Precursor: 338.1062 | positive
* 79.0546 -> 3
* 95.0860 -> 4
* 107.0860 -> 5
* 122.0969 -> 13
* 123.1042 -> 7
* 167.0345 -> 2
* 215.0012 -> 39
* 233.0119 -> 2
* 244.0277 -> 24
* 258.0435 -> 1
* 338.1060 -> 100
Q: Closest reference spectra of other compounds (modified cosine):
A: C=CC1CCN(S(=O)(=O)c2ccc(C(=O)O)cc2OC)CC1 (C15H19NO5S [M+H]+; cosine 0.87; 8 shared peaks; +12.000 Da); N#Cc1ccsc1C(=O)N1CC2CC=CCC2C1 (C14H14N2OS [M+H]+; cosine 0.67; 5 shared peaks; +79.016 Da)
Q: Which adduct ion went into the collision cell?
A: [M+H]+
Q: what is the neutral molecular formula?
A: C16H19NO5S
Q: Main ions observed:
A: 244.0277 C9H10NO5S+; 215.0012 C8H7O5S+; 122.0969 C8H12N+
Q: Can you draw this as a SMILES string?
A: COc1ccc(C(=O)O)cc1S(=O)(=O)N1CC2CC=CCC2C1
Q: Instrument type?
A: Bruker timsTOF Pro 2
Q: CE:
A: 20 eV
Q: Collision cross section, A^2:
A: 174.9
